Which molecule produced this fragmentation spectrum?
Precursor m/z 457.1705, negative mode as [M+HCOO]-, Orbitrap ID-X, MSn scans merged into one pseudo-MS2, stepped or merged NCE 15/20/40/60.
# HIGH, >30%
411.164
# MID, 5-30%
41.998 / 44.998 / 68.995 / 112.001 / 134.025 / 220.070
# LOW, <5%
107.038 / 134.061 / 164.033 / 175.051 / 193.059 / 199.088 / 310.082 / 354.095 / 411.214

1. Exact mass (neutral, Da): 412.1722
2. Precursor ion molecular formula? C20H24F3N4O5-
3. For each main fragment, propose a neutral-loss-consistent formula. 411.164 C19H22F3N4O3-; 68.995 CF3-; 41.998 CNO-
4. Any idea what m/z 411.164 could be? C19H22F3N4O3-
5. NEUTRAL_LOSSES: CH2O2 (formic acid from the adduct) to 411.164
6. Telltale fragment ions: 41.998 = cyanate
7. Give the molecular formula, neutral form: C19H23F3N4O3
8. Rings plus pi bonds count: 9
9. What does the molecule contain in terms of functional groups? urea; benzene ring; piperidine; trifluoromethyl
10. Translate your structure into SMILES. CCCCOc1ccc(NC(=O)N2CCC(c3nnc(C(F)(F)F)o3)CC2)cc1
